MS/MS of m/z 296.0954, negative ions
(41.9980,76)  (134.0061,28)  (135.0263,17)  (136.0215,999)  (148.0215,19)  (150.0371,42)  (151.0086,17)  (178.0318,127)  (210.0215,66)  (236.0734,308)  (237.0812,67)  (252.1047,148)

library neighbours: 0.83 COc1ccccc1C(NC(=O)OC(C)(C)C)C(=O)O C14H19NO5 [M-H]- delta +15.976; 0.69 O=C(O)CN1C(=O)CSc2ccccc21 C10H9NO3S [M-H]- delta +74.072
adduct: [M-H]-
formula: C14H19NO4S
precursor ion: C14H18NO4S-
neutral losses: CO2 (carbon dioxide) to 252.1047
diagnostic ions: 41.9980 = cyanate
groups: carboxylic acid, carbamate, thioether, benzene ring
smiles: CSc1ccc(C(NC(=O)OC(C)(C)C)C(=O)O)cc1
instrument: Orbitrap ID-X
collision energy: NCE 15/20/60 merged
